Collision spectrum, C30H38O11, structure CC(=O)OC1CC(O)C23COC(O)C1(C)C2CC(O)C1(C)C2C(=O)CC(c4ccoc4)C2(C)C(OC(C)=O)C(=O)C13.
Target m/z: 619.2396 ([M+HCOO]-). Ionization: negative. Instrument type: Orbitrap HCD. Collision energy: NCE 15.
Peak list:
59.0132,12.9 / 513.2128,100.0 / 573.2335,13.1
